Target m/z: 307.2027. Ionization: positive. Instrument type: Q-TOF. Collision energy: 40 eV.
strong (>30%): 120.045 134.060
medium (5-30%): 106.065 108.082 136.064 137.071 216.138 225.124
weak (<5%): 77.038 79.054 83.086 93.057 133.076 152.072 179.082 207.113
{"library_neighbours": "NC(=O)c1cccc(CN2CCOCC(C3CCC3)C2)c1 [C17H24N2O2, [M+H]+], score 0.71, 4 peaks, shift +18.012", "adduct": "[M+H]+", "candidate_formulas": "C17H26N2O3 (+3.5 ppm), C15H23FN6 (-4.6 ppm), C17H26F4 (-5.4 ppm), C12H27ClN6O (+6.3 ppm), C17H29ClF2 (+9.3 ppm); 15 CHNOPSFCl formulas within 10 ppm", "formula": "C17H26N2O3", "precursor_ion": "C17H27N2O3+", "diagnostic_ions": "77.038 = phenyl", "groups": "amide, alcohol, aniline nitrogen, benzene ring", "smiles": "C(CO)(CO)NC(=O)c1ccc(N(C)C2CCCCC2)cc1"}
